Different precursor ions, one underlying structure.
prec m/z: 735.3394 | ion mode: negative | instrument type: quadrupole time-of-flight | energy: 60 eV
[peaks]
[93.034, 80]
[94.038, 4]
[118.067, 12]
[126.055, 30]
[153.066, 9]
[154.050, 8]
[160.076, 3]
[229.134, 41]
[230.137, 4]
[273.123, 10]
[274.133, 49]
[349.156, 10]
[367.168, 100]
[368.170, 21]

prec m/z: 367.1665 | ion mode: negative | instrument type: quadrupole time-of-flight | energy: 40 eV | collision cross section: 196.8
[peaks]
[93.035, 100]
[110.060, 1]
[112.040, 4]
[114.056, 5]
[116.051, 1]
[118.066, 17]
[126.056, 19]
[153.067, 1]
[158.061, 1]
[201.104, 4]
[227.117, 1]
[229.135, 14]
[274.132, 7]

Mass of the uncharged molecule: 368.1733 from 735.3394 as [2M-H]-, 368.1738 from 367.1665 as [M-H]-.
1. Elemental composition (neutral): C21H24N2O4
2. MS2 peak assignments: from the [M-H]- precursor, 274.132 C15H18N2O3-, 229.135 C14H17N2O-, 126.056 C6H8NO2-, 118.066 C8H8N-, 93.035 C6H5O-
3. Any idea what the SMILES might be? O=C(CN1CCCC1C(=O)O)NCc1ccc(COc2ccccc2)cc1
4. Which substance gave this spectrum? (2R)-1-[({[4-(phenoxymethyl)phenyl]methyl}carbamoyl)methyl]pyrrolidine-2-carboxylic acid
